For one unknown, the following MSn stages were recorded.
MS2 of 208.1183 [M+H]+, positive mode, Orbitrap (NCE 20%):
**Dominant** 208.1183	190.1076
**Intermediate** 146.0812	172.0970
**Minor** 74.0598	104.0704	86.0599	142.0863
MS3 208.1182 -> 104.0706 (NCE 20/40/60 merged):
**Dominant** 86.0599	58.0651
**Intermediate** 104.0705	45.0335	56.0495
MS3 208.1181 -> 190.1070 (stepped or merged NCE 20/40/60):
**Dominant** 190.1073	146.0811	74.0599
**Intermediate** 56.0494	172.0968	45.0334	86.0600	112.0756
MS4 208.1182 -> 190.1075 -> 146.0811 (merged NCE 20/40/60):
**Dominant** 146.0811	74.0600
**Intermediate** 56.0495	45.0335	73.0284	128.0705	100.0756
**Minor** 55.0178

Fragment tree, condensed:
C8H18NO5+ -(C4H8O3)-> C4H10NO2+
C8H18NO5+ -(H2O)-> C8H16NO4+ -(C2H4O)-> C6H12NO3+
Formula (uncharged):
C8H17NO5
So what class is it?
Piperidines
Biosynthetic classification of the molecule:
Alkaloids / Ornithine alkaloids / Pyrrolidine alkaloids
Putative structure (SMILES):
OC1CN(CCO)C(CO)C(O)C1O
Substance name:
Miglitol
